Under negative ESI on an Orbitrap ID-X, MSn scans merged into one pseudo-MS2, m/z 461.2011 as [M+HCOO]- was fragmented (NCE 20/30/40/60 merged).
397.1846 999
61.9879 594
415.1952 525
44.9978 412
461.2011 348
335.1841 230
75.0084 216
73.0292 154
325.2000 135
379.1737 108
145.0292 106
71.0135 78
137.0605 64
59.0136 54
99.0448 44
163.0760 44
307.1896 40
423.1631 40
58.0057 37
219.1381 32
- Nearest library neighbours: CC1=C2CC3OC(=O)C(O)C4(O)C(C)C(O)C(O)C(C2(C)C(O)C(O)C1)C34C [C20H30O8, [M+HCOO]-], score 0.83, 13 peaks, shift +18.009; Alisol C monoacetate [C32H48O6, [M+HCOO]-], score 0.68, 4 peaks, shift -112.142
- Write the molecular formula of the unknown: C20H32O9
- Which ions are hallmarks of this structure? 59.0136 = acetate or sugar cross-ring ion
- Compound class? Lipids and lipid-like molecules > Prenol lipids > Terpene lactones
- Please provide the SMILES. CC1C(O)C(O)C2C3(C)C(O)C(O)CC(C)(O)C3CC3OC(=O)C(O)C1(O)C32C
- So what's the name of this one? (1beta,2alpha,4xi,5xi,9xi,11alpha,12alpha,13xi,15beta)-1,2,4,11,12,14,15-Heptahydroxypicrasan-16-one
